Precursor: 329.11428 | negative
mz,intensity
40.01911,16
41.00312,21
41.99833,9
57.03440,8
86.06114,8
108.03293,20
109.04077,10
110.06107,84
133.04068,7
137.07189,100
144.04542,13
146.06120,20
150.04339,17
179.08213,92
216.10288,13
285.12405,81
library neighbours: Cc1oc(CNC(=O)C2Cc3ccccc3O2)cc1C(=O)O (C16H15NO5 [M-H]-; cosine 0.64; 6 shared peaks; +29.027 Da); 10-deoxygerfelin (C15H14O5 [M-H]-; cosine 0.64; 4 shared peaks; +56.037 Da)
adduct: [M-H]-
neutral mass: 330.1216
candidate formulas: C17H18N2O5 (0.0 ppm), C10H18N8O3S (-2.1 ppm), C12H18F4N2O4 (+3.9 ppm), C12H27ClN2O2S2 (+4.0 ppm), C18H19FN2OS (+4.1 ppm); 32 CHNOPSFCl formulas within 5 ppm
formula: C17H18N2O5
fragments: 285.12405 C16H17N2O3-, 179.08213 C9H11N2O2-, 150.04339 C7H6N2O2-, 146.06120 C9H8NO-, 137.07189 C7H9N2O-, 110.06107 C6H8NO-, 108.03293 C5H4N2O-, 41.00312 C2HO-
neutral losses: CO2 (carbon dioxide) to 285.12405
rdbe: 10
smiles: C(C)Cc1nc(C(=O)N2CCOc3ccccc3C2C(=O)O)co1
instrument: Orbitrap ID-X, MSn scans merged into one pseudo-MS2
collision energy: merged NCE 15/20/40/60
